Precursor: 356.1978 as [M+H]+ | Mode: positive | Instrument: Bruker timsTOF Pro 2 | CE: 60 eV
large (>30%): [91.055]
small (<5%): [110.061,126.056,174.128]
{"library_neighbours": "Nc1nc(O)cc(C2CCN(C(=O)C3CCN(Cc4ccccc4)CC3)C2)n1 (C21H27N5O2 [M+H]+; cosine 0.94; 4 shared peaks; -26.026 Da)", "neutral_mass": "355.1896", "candidate_formulas": "C13H25N9OS (+0.7 ppm), C20H25N3O3 (+2.6 ppm), C11H30N7O2PS (-4.0 ppm), C20H28ClF2N (+7.6 ppm), C18H24F3N3O (+9.5 ppm); 42 CHNOPSFCl formulas within 10 ppm", "formula": "C20H25N3O3", "fragments": "91.055 C7H7+", "rdbe": "10", "groups": "amide, alcohol, tertiary amine, benzene ring, piperidine", "smiles": "O=C(C1CCCN(Cc2ccccc2)C1)N1CC(c2cc(CO)on2)C1"}
